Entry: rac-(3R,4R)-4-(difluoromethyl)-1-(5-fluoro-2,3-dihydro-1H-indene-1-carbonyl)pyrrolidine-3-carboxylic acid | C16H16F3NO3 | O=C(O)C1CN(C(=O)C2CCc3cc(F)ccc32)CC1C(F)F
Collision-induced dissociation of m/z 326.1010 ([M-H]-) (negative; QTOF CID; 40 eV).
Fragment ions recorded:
30-100%: 160.057 133.046 | 5-30%: 107.037 144.046 164.053 190.067 | 0-5%: 242.098 124.040 158.041 106.029
